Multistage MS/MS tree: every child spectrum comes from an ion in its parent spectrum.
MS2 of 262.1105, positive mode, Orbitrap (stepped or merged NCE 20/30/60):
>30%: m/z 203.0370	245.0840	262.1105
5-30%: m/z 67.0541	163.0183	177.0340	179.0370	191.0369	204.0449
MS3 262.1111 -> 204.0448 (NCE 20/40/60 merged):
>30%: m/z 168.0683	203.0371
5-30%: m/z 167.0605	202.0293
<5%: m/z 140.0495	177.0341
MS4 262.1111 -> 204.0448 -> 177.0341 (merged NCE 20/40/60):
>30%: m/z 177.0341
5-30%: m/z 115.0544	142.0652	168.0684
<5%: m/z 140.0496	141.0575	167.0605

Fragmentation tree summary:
C14H17ClN3+ -(C3H8N)-> C11H9ClN2+ -(CHN)-> C10H8ClN+
Selected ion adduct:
[M+H]+
Identify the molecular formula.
C14H16ClN3
Q: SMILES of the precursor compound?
NC(CNc1ccnc2cc(Cl)ccc12)C1CC1
